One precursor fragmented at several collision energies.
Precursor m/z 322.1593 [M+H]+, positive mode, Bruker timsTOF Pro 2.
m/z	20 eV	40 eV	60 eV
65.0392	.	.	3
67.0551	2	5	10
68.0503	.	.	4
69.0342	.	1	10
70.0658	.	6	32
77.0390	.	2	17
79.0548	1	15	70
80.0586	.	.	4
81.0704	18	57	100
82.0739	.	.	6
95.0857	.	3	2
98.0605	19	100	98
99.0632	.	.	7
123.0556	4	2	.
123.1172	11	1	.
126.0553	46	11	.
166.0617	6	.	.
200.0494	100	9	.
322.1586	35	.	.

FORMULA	C16H23N3O2S
SMILES	C(C=C)C1(CSc2nnc(CN3CCCC3=O)o2)CCCC1
